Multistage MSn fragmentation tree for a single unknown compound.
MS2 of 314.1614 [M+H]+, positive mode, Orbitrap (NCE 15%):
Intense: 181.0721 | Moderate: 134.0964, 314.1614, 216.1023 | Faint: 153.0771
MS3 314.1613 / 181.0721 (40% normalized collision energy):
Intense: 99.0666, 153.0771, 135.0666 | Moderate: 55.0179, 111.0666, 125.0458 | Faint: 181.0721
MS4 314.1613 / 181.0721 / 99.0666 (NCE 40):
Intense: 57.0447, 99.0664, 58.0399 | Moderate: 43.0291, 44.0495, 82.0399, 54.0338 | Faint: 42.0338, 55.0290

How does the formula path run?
C16H20N5O2+, minus C9H11N gives C7H9N4O2+, minus C4H2O2 gives C3H7N4+
Q: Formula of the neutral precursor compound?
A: C16H19N5O2
Q: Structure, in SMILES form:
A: CCc1ccccc1N1CC(C(=O)Nc2n[nH]c(C)n2)CC1=O
